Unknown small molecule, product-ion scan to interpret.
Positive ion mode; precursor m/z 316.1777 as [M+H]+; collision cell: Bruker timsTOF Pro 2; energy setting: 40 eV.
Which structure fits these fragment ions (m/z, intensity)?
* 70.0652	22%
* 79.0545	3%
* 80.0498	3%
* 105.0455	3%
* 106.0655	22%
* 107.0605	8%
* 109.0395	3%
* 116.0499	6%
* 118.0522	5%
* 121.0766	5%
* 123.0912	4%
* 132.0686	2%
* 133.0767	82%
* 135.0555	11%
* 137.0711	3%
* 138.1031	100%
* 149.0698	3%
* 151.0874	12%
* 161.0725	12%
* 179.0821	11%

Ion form [M+H]+; neutral M computed as 316.1777 - 1.0073 = 315.1704.
formula_candidates=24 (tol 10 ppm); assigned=C16H21N5O2; error=+2.9 ppm; rdbe=9
Working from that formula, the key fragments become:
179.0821 C9H11N2O2+, loss of C7H11N3
161.0725 C9H9N2O+, loss of C7H13N3O
151.0874 C8H11N2O+, loss of C8H11N3O
138.1031 C7H12N3+, loss of C9H10N2O2
135.0555 C7H7N2O+, loss of C9H15N3O
133.0767 C8H9N2+, loss of C8H13N3O2
107.0605 C6H7N2+, loss of C10H15N3O2
106.0655 C7H8N+, loss of C9H14N4O2
70.0652 C4H8N+, loss of C12H14N4O2; pyrrolinium (proline/pyrrolidine immonium)
Q: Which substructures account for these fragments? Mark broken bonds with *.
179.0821 *C(=O)c1c[nH]nc1C1CCOCC1
151.0874 *c1c[nH]nc1C1CCOCC1
138.1031 *N1CCC(n2cccn2)C1
70.0652 *C1CCN(*)C1
The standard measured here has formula C16H21N5O2 and structure O=C(c1c[nH]nc1C1CCOCC1)N1CCC(n2cccn2)C1.
